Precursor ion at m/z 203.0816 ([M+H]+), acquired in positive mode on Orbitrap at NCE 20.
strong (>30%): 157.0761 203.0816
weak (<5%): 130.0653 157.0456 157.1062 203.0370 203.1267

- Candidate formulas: C11H10N2O2 (+0.5 ppm), C8H14ClF3 (+3.5 ppm), C6H13F3N2S (-4.1 ppm), C6H11ClN6 (+4.7 ppm)
- What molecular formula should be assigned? C11H10N2O2
- Fragment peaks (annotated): 157.0761 C10H9N2+
- Enter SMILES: O=C(O)Cc1cn[nH]c1-c1ccccc1
